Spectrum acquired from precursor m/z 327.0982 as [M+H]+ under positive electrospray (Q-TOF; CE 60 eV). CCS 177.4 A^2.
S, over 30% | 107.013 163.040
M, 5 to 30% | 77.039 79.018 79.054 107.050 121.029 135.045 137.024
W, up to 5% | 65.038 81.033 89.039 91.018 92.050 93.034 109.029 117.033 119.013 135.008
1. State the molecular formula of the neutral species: C17H14N2O5
2. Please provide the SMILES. c12c(cccc1C(=O)Nc1ccc3c(c1)oc(=O)n3C)OCCO2
